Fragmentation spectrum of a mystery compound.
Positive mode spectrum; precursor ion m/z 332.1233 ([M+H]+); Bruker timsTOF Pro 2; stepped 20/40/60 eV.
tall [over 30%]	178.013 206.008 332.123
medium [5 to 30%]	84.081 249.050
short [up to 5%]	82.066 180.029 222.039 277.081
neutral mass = 331.1155
diagnostic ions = 84.081 = tetrahydropyridinium (piperidine type)
formula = C17H18FN3OS
rdbe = 10
smiles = O=C(c1cnc(-c2ccccc2F)s1)N1CCN2CCC1CC2
